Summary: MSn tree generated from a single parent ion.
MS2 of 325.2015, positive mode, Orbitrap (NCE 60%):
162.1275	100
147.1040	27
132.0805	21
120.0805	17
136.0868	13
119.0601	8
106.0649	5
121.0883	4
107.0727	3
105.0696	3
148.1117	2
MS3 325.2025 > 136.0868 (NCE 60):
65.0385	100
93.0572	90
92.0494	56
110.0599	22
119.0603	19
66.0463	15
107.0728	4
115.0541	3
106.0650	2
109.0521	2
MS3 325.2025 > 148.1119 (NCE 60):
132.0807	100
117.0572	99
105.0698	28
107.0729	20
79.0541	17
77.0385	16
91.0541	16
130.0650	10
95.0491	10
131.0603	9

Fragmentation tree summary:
C19H25N4O+ -(C12H15NO)-> C7H10N3+
C19H25N4O+ -(C9H11N3O)-> C10H14N+
Precursor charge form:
[M+H]+
State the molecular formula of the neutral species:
C19H24N4O
Deduced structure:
c1(NC(CC)C(=O)NN=Cc2cccc(C)n2)ccc(C)cc1C
